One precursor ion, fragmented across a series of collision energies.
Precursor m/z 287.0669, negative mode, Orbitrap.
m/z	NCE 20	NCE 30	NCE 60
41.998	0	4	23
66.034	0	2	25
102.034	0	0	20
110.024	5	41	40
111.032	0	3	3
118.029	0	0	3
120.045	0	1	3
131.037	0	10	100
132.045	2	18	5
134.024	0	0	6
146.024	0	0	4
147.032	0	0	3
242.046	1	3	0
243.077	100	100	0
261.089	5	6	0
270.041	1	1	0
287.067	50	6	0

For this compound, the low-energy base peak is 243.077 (C13H11N2O3-) and the high-energy base peak is 131.037 (C8H5NO-).
Adduct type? [M-H]-. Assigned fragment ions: 243.077 C13H11N2O3-; 132.045 C8H6NO-; 131.037 C8H5NO-; 110.024 C5H4NO2-; 102.034 C7H4N-; 66.034 C4H4N-; 41.998 CNO-. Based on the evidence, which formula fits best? C14H12N2O5. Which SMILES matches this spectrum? O=C1CCC(N2Cc3ccc(C(=O)O)cc3C2=O)C(=O)N1.
